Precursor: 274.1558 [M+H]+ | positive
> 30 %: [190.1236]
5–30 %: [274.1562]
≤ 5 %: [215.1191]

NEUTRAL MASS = 273.1477
CANDIDATE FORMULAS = C15H19N3O2 (+2.9 ppm), C13H24NO3P (-3.1 ppm), C9H21F2N3O4 (-5.5 ppm), C10H19F4N3O (+7.7 ppm); 13 CHNOPSFCl formulas within 10 ppm
FORMULA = C15H19N3O2
FRAGMENTS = 190.1236 C12H16NO+
NAME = 4-{1-[(5-methyl-1,2,4-oxadiazol-3-yl)methyl]piperidin-4-yl}phenol
SMILES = Cc1nc(CN2CCC(c3ccc(O)cc3)CC2)no1
INSTRUMENT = Bruker timsTOF Pro 2
COLLISION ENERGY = 20 eV
CCS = 169.3
